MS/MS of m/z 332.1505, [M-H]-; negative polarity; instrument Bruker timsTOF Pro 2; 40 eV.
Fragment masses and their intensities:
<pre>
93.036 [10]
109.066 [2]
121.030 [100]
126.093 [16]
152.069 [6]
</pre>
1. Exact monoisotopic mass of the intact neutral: 333.1576
2. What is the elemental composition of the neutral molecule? C18H23NO5
3. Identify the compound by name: 3-{[2-(2,3-dihydro-1,4-benzodioxin-6-yl)ethyl]carbamoyl}cyclohexane-1-carboxylic acid
4. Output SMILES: O=C(O)C1CCCC(C(=O)NCCc2ccc3c(c2)OCCO3)C1
